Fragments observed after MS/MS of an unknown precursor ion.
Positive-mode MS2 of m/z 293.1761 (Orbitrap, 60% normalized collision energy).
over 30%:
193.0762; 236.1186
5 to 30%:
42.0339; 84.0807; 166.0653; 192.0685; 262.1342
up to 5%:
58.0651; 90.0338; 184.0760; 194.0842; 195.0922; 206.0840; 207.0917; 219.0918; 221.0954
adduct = [M+H]+
formula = C18H20N4
smiles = CN1CCN(C2=Nc3ccccc3Nc3ccccc32)CC1
name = Deschloroclozapine
